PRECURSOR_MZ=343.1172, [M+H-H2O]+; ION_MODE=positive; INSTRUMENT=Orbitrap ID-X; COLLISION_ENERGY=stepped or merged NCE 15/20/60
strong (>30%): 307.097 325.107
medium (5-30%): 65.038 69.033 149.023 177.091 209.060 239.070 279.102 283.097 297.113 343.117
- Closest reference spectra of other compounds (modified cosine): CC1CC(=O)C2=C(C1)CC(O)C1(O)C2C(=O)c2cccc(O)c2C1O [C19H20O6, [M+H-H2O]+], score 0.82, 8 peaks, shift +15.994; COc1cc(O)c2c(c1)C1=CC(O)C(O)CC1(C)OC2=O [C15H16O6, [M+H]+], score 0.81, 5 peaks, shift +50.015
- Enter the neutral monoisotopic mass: 360.1209
- Which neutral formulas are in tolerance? C19H20O7 (-1.2 ppm), C13H21N4O6P (+1.7 ppm), C12H20N6O5S (-3.1 ppm), C17H26Cl2N2S (+3.1 ppm), C15H22ClFN4OS (+5.0 ppm); 53 CHNOPSFCl formulas within 5 ppm
- Deduce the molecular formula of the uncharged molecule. C19H20O7
- Chemical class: Benzenoids > Tetralins
- SMILES: CC1CC(=O)C2C(O)(C1)CC(O)C13OC21C(=O)c1cccc(O)c1C3O
